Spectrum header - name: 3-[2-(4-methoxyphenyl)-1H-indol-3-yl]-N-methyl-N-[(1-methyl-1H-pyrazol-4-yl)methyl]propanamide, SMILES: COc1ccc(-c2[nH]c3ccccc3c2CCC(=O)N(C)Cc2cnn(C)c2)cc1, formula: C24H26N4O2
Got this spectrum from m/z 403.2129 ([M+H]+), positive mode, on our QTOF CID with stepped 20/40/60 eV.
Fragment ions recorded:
95.061 (100.0) / 193.089 (3.3) / 204.081 (5.7) / 205.089 (13.4)
221.084 (3.3) / 236.108 (38.2) / 248.107 (5.2) / 250.123 (4.3)
262.122 (3.3) / 321.160 (19.6) / 330.160 (20.2) / 403.213 (12.4)
CCS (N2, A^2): 190.1
